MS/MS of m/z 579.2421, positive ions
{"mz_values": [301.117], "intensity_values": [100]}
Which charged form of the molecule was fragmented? [2M+Na]+. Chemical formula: C14H18N2O4. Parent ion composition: C28H36N4NaO8+. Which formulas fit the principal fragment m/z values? 301.117 C14H18N2NaO4+. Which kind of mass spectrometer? Bruker timsTOF Pro 2. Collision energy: 20 eV. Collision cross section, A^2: 235.6.
